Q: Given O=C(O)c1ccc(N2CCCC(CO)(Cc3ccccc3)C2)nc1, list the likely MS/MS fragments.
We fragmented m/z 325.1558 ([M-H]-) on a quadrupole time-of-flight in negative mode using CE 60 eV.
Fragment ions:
66.0353: 7; 76.0188: 100 C5H2N-; 83.0507: 27 C5H7O-; 91.0529: 10; 91.0568: 6 C7H7-; 93.0457: 57 C5H5N2-; 112.0762: 15 C6H10NO-; 115.0548: 9 C9H7-; 129.0711: 6 C10H9-; 131.0502: 7 C9H7O-; 131.0841: 5; 159.0795: 12
